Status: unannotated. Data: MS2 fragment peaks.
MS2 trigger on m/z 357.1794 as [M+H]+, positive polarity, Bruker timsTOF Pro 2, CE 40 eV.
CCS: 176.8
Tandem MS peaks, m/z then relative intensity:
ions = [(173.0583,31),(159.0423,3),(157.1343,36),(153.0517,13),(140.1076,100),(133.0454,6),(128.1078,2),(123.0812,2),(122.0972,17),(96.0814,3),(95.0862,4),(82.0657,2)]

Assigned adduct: [M+H]+. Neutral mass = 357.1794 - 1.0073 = 356.1721 Da.
Of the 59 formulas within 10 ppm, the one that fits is C18H23F3N2O2 (+2.7 ppm, RDBE 7).
Can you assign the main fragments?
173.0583 C9H8F3+, loss of C9H16N2O2
159.0423 C8H6F3+, loss of C10H18N2O2
157.1343 C8H17N2O+, loss of C10H7F3O
140.1076 C8H14NO+, loss of C10H10F3NO
95.0862 C7H11+, loss of C11H13F3N2O2
Explained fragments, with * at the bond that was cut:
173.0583 *CCc1ccc(C(F)(F)F)cc1
159.0423 *Cc1ccc(C(F)(F)F)cc1
157.1343 *N1CCC(CCC(N)=O)CC1
Hence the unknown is NC(=O)CCC1CCN(C(=O)CCc2ccc(C(F)(F)F)cc2)CC1, corresponding to C18H23F3N2O2.
